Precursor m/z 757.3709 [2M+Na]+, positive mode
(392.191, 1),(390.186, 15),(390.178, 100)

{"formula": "C21H25N3O3", "instrument": "Bruker timsTOF Pro 2", "collision_energy": "40 eV", "ccs": "268.8"}
